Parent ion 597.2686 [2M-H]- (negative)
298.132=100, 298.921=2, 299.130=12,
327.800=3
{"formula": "C15H17N5O2", "precursor_ion": "C30H33N10O4-", "fragments": "298.132 C15H16N5O2-", "instrument": "Bruker timsTOF Pro 2", "collision_energy": "20 eV", "ccs": "229.6"}
